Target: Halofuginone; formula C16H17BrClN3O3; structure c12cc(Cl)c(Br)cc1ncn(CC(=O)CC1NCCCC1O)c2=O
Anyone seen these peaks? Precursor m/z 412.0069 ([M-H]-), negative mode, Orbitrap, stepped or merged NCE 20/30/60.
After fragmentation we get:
high (>30%): 78.918 [Br-],256.911 [C8H3BrClN2O-],270.927 [C9H5BrClN2O-],412.006 [C16H16BrClN3O3-]. mid (5-30%): 176.986 [C8H2ClN2O-],288.938,312.937 [C11H7BrClN2O2-]. low (<5%): 213.905.
